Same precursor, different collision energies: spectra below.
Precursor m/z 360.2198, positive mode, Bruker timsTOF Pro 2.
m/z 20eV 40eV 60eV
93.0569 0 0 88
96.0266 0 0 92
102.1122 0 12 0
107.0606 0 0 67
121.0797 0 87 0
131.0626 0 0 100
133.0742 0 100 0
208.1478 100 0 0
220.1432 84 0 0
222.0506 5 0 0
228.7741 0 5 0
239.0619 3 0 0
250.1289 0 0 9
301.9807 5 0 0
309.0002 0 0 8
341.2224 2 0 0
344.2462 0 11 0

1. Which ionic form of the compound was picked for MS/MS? [M+H]+
2. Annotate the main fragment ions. 220.1432 C12H18N3O+; 133.0742 C8H9N2+; 107.0606 C6H7N2+
3. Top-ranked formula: C19H26FN5O
4. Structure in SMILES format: CCN1C(=O)CCC(CNC(C)c2cncc(F)c2)C1c1cnn(C)c1
